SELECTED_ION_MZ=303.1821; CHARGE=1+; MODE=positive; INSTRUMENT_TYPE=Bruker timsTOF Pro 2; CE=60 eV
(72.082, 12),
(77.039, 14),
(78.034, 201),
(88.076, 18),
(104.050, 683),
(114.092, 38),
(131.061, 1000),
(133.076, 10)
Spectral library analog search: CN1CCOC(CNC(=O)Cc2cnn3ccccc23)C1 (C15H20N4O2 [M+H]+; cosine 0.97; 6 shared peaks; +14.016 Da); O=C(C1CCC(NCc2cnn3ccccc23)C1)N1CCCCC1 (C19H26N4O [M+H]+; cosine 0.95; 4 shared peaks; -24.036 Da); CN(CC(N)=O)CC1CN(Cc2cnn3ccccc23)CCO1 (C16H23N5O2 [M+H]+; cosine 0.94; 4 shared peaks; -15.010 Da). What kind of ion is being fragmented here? [M+H]+. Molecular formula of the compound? C16H22N4O2. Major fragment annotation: 131.061 C8H7N2+; 114.092 C6H12NO+; 78.034 C5H4N+. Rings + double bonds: 8. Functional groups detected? amide, tertiary amine, pyridine, morpholine, pyrazole. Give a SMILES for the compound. CN1CCOC(CN(C)C(=O)Cc2cnn3ccccc23)C1.
